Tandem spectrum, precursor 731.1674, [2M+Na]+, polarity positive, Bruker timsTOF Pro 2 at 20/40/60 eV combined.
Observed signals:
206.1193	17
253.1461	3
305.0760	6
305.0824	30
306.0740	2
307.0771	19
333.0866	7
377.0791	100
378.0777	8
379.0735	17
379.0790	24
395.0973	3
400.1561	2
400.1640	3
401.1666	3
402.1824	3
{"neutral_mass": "354.0895", "formula": "C15H16ClFN4O3", "rdbe": "9"}
